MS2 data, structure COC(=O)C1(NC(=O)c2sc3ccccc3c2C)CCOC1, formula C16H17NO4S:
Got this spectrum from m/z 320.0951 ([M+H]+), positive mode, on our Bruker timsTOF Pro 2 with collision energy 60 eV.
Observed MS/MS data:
175.022 43 C10H7OS+
147.027 100 C9H7S+
121.011 3
115.055 8
103.055 16
77.039 2 C6H5+
68.980 3
CCS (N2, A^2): 170.0
